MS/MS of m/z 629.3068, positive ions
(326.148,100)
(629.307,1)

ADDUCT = [2M+Na]+
FORMULA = C16H21N3O3
PRECURSOR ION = C32H42N6NaO6+
INSTRUMENT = Bruker timsTOF Pro 2
COLLISION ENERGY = 20 eV
CCS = 237.1
